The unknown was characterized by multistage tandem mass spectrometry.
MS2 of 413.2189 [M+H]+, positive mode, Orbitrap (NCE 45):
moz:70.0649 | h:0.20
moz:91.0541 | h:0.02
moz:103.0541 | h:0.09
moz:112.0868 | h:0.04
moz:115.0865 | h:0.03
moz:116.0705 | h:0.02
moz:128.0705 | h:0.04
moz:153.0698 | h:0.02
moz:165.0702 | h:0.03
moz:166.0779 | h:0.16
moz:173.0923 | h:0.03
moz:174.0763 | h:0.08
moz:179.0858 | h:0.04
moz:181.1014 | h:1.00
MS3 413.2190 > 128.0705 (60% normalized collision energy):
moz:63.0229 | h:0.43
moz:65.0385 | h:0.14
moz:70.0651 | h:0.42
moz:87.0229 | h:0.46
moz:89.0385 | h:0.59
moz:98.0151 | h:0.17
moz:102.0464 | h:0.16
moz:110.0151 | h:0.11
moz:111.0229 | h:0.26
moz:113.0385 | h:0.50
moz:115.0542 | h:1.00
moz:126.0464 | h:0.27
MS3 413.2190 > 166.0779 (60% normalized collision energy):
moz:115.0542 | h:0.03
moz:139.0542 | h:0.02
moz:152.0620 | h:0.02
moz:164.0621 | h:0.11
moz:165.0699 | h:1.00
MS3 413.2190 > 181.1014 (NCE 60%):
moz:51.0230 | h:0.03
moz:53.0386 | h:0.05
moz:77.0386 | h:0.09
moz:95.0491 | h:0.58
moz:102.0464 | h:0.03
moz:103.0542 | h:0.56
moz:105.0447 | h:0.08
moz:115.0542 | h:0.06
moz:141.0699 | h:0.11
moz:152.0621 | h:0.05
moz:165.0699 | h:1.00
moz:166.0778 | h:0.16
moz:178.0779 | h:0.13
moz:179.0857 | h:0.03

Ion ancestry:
C22H29N4O4+ -(C16H19N3O2)-> C6H10NO2+
C22H29N4O4+ -(C9H19N4O4)-> C13H10+
C22H29N4O4+ -(C8H16N4O4)-> C14H13+
FORMULA: C22H28N4O4
CLASS: Benzene and substituted derivatives / Diphenylmethanes
SMILES: NC(N)=NCCCC(NC(=O)COCC(c1ccccc1)c1ccccc1)C(=O)O
